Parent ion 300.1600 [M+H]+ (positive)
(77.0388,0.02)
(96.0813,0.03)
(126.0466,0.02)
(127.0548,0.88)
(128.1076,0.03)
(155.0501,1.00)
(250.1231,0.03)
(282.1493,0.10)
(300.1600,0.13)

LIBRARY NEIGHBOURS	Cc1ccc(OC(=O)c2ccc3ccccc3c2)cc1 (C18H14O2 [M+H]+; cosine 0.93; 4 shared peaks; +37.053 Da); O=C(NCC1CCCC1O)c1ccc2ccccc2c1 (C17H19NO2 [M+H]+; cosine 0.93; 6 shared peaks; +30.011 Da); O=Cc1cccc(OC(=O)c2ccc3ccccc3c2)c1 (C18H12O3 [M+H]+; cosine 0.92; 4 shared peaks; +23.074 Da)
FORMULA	C18H21NO3
FRAGMENTS	282.1493 C18H20NO2+, 250.1231 C17H16NO+, 155.0501 C11H7O+, 128.1076 C7H14NO+, 127.0548 C10H7+
SMILES	COCC1(O)CCN(C(=O)c2ccc3ccccc3c2)CC1
NAME	4-(methoxymethyl)-1-(naphthalene-2-carbonyl)piperidin-4-ol
INSTRUMENT	Bruker timsTOF Pro 2
COLLISION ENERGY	stepped 20/40/60 eV
CCS	173.3
